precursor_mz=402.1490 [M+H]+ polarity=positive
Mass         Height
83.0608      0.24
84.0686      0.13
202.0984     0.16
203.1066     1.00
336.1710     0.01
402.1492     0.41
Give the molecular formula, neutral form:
C20H23N3O4S
Assigned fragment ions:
202.0984 C11H12N3O+; 84.0686 C4H8N2+; 83.0608 C4H7N2+
State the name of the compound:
N-(1,5-dimethyl-3-oxo-2-phenyl-2,3-dihydro-1H-pyrazol-4-yl)-4-ethoxy-3-methylbenzene-1-sulfonamide
Proposed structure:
CCOc1ccc(S(=O)(=O)Nc2c(C)n(C)n(-c3ccccc3)c2=O)cc1C
MS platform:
Bruker timsTOF Pro 2
CE:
stepped 20/40/60 eV
CCS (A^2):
197.1
